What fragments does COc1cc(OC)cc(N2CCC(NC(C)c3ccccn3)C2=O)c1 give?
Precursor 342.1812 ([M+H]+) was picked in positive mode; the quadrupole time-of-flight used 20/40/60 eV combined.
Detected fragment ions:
strong (>30%): 106.0653 [C7H8N+] 166.0868 [C9H12NO2+] 342.1816 [C19H24N3O3+]
medium (5-30%): 78.0338 [C5H4N+] 138.0681 149.1078 [C9H13N2+] 192.1025 [C11H14NO2+] 237.1236 [C12H17N2O3+]
weak (<5%): 77.0384 [C6H5+] 122.0365 151.0628 [C8H9NO2+] 220.0977 [C12H14NO3+]
CCS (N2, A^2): 186.6
